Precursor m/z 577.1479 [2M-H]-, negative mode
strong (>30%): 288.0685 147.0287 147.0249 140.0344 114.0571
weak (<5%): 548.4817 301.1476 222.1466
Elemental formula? C15H15NO3S
Which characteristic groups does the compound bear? carboxylic acid, amide, benzene ring, thiophene
Structure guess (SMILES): c1ccc2scc(CC(=O)NC3CC(C(=O)O)C3)c2c1
Instrument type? Bruker timsTOF Pro 2
Collision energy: 60 eV
CCS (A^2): 230.6
